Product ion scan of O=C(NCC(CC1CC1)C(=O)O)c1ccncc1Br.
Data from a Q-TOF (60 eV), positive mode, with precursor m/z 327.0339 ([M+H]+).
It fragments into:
**big peaks [>30%]** 156.953 [C5H4BrN+]
**mid-size peaks [5-30%]** 78.034 [C5H4N+], 79.042 [C5H5N+], 184.947 [C6H4BrNO+], 212.966 [C7H6BrN2O+]
**small peaks [<5%]** 184.972 [C6H6BrN2+], 141.070, 136.040 [C7H6NO2+], 115.054
